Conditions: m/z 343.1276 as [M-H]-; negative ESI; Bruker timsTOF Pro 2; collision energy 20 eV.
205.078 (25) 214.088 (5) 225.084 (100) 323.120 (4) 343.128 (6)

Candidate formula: C19H18F2N2O2. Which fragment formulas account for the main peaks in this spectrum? 323.120 C19H16FN2O2-, 225.084 C11H11F2N2O-, 214.088 C13H12NO2-. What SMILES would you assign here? c1cccc(CC(=O)N2CCCC2C(=O)Nc2ccc(F)cc2F)c1.
